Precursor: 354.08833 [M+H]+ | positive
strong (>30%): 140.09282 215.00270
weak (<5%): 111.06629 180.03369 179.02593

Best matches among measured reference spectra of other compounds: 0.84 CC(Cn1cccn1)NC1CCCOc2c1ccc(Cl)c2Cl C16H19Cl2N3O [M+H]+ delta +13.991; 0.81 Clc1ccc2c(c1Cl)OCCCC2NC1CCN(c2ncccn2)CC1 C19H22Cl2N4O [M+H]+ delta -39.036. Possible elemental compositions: C15H17Cl2N5O (+0.1 ppm), C11H17F5NO4P (-1.4 ppm), C12H16N7O2PS (-3.8 ppm), C21H11F4N (-4.8 ppm); 56 CHNOPSFCl formulas within 5 ppm. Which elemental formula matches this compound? C15H17Cl2N5O. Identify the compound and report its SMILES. Clc1ccc2c(c1Cl)OCCCC2NCc1nnnn1C1CC1. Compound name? 8,9-dichloro-N-[(1-cyclopropyl-1H-1,2,3,4-tetrazol-5-yl)methyl]-2,3,4,5-tetrahydro-1-benzoxepin-5-amine. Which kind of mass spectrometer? Orbitrap ID-X. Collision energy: NCE 20%.
